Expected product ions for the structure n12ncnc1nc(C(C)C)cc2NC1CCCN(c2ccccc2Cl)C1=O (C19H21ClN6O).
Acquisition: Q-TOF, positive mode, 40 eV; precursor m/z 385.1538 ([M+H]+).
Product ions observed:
137.083	3
138.011	3
163.097	7
178.110	11
180.058	100
208.053	4
230.141	29
385.155	16
Ion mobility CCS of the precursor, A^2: 194.2
